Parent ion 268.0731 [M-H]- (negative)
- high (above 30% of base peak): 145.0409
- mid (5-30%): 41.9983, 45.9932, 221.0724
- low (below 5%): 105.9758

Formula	C14H11N3O3
Smiles	O=C1NC(c2ccc([N+](=O)[O-])cc2)Nc2ccccc21
Name	2-(4-nitrophenyl)-2,3-dihydroquinazolin-4(1h)-one
Instrument	Orbitrap ID-X
Collision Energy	NCE 60%
